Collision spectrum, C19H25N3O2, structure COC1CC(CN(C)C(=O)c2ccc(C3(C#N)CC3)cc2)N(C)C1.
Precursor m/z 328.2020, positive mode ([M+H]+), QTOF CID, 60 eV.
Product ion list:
170.061: 0.30 <C11H8NO+>
142.065: 0.30 <C10H8N+>
141.058: 0.27 <C10H7N+>
115.055: 1.00 <C9H7+>
96.081: 0.34 <C6H10N+>
94.066: 0.19 <C6H8N+>
82.065: 0.19 <C5H8N+>
